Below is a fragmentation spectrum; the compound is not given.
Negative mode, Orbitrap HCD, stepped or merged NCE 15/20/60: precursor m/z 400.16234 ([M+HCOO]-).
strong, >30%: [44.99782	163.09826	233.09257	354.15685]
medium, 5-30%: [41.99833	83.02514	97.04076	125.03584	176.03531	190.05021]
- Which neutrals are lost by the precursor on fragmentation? CH2O2 (formic acid from the adduct) to 354.15685
- Formula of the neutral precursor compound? C18H21N5O3
- Translate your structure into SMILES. COc1ccccc1C(=O)NCC(=O)N1CCn2c(nnc2C2CC2)C1
